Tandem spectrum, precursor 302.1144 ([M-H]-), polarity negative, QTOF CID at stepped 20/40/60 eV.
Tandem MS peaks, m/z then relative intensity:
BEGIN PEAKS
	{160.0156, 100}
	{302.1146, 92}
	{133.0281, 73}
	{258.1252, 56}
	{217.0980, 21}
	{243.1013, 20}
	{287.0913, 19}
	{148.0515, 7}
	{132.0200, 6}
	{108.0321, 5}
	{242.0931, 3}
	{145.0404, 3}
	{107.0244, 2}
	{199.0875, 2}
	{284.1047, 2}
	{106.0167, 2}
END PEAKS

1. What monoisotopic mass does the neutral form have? 303.1219
2. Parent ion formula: C15H16N3O4-
3. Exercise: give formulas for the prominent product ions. 258.1252 C14H16N3O2-, 160.0156 C7H2N3O2-, 133.0281 C8H5O2-
4. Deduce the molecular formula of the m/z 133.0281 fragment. C8H5O2-
5. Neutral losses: CO2 (carbon dioxide) to 258.1252
6. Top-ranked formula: C15H17N3O4
7. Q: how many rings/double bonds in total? 9
8. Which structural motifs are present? carboxylic acid; amide; pyridine
9. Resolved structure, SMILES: Cc1noc2ncc(NC(=O)C3CCCC(C(=O)O)C3)cc12
